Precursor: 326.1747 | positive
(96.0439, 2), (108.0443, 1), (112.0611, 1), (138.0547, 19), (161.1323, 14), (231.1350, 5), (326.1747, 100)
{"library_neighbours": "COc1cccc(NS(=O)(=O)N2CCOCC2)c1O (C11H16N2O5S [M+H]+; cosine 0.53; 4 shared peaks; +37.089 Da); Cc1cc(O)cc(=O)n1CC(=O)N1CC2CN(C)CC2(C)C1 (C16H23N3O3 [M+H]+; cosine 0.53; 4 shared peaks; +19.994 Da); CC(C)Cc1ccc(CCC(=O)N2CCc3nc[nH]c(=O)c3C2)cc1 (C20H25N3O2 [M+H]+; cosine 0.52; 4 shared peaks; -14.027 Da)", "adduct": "[M+H]+", "neutral_mass": "325.1678", "formula": "C20H23NO3", "smiles": "CC(C)Cc1ccc(C(C)C(=O)Nc2ccc3c(c2)OCO3)cc1", "instrument": "Orbitrap ID-X", "collision_energy": "NCE 20%"}
